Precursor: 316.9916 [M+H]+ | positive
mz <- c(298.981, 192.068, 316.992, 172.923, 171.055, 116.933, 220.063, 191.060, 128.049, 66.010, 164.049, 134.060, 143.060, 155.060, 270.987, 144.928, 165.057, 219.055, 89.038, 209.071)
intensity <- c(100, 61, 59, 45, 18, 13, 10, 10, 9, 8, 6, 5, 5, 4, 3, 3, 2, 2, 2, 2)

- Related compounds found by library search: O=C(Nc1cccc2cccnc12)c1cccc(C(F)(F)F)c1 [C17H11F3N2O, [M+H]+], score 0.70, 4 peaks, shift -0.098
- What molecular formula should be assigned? C14H9BrN2O2
- Precursor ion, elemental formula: C14H10BrN2O2+
- Determine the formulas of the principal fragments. 298.981 C14H8BrN2O+; 192.068 C13H8N2+; 172.923 C5H2BrO2+
- What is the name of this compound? 5-bromo-N-(quinolin-8-yl)furan-2-carboxamide
- Assigned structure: O=C(Nc1cccc2cccnc12)c1ccc(Br)o1
- Which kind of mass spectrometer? Orbitrap ID-X, MSn scans merged into one pseudo-MS2
- CE: stepped or merged NCE 20/30/40/60
